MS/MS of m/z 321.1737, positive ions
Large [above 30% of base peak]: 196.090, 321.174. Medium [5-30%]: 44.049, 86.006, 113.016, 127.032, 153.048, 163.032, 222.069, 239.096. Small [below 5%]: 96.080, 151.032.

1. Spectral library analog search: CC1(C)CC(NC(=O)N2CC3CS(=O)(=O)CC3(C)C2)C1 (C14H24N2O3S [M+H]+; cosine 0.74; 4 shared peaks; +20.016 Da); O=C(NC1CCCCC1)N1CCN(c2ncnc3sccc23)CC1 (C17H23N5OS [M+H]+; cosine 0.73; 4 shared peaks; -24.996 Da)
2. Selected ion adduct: [M+H]+
3. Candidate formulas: C13H22F2N4O3 (+1.3 ppm), C16H24N4OS (-2.1 ppm), C10H23F3N4O4 (-2.2 ppm), C16H30ClO2P (-2.4 ppm), C17H30Cl2O (-3.0 ppm); 14 CHNOPSFCl formulas within 5 ppm
4. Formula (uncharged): C16H24N4OS
5. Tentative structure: O=C(NC1CCCCC1)N1CC2CN(c3nccs3)CC2C1
6. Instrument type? Orbitrap ID-X
7. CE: merged NCE 20/30/45/60
